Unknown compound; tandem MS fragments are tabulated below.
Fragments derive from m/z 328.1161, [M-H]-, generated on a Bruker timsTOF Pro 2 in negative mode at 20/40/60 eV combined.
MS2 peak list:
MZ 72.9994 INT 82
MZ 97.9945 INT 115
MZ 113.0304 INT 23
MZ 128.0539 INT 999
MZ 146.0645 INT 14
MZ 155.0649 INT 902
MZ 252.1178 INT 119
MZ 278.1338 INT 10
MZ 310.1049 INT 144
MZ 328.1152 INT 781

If [M-H]- is correct, the neutral compound is 328.1161 + 1.0073 = 329.1234 Da.
Within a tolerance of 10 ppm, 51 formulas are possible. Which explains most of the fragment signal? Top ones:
C14H23N3O2S2 +0.6 ppm, 100%
C9H24ClN7S2 +3.2 ppm, 93%
C11H21F2N3O4S +3.9 ppm, 94%
C14H20FN3O3S +7.4 ppm, 94%
C11H25Cl2N5S +7.9 ppm, 93%
The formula C14H23N3O2S2 best accounts for the observed fragments, at +0.6 ppm and RDBE 5.
How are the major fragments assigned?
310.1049 C14H20N3OS2-, loss of water (H2O)
252.1178 C12H18N3OS-, loss of C2H4OS
155.0649 C7H11N2S-, loss of C7H11NO2S
128.0539 C6H10NS-, loss of C8H12N2O2S
97.9945 C3H2N2S-, loss of C11H20NO2S
72.9994 C2H3NS-, loss of C12H19N2O2S
Possible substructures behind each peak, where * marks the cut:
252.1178 *N(CC(*)(C)C)C(=O)Nc1ncc(CC(C)C)s1
155.0649 *Nc1ncc(CC(C)C)s1
97.9945 *Nc1ncc(*)s1
Identification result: 2,2-dimethyl-N-[5-(2-methylpropyl)-1,3-thiazol-2-yl]-1-oxo-1lambda4-thiomorpholine-4-carboxamide (C14H23N3O2S2) with SMILES CC(C)Cc1cnc(NC(=O)N2CCS(=O)C(C)(C)C2)s1.
